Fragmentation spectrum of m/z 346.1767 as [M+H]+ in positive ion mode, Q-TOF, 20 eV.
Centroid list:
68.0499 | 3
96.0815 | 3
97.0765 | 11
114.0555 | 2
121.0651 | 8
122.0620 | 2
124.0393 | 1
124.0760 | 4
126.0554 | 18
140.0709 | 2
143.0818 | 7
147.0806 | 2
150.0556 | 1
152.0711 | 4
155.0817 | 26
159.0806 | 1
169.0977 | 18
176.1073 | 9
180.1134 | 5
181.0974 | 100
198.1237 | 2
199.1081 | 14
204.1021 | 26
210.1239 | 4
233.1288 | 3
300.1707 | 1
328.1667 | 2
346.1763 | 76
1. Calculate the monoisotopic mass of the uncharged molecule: 345.1689
2. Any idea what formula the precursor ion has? C18H24N3O4+
3. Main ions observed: 204.1021 C12H14NO2+, 199.1081 C9H15N2O3+, 181.0974 C9H13N2O2+, 176.1073 C11H14NO+, 169.0977 C8H13N2O2+, 155.0817 C7H11N2O2+, 126.0554 C6H8NO2+, 97.0765 C5H9N2+
4. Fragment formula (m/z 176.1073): C11H14NO+
5. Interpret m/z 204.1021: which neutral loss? C6H10N2O2
6. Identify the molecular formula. C18H23N3O4
7. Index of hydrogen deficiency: 9
8. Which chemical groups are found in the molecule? amide; lactam; benzene ring
9. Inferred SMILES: CNC(=O)C1CC(=O)N(C2CN(C(=O)COc3ccc(C)cc3)C2)C1
10. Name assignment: N-methyl-1-{1-[2-(4-methylphenoxy)acetyl]azetidin-3-yl}-5-oxopyrrolidine-3-carboxamide
